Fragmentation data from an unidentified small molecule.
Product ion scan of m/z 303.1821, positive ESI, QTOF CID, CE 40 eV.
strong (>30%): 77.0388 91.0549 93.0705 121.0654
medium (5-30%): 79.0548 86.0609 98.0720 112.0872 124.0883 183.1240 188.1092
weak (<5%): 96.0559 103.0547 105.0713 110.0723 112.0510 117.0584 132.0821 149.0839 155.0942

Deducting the [M+H]+ adduct from the precursor gives 303.1821 - 1.0073 = 302.1748 Da.
Elemental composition C16H22N4O2 (+1.8 ppm, RDBE 8), picked from 16 formulas within 10 ppm.
Fragment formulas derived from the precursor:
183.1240 C8H15N4O+, loss of C8H8O
121.0654 C8H9O+, loss of C8H14N4O
93.0705 C7H9+, loss of C9H14N4O2
91.0549 C7H7+, loss of C9H16N4O2; benzyl/tropylium
77.0388 C6H5+, loss of C10H18N4O2; phenyl
Which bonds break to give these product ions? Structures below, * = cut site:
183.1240 *N1CCOC(c2nncn2CC)C1
121.0654 *Cc1ccc(CO)cc1
77.0388 *c1ccc(*)cc1
So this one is (4-{[2-(4-ethyl-4H-1,2,4-triazol-3-yl)morpholin-4-yl]methyl}phenyl)methanol, C16H22N4O2, with SMILES CCn1cnnc1C1CN(Cc2ccc(CO)cc2)CCO1.
